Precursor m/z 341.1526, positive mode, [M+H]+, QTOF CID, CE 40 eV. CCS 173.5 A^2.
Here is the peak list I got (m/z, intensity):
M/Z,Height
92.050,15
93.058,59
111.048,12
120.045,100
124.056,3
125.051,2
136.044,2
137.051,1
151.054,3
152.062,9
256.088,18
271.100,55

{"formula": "C17H17FN6O", "smiles": "CC(C)n1nnnc1-c1ccc(NC(=O)Cc2cccnc2)cc1F"}
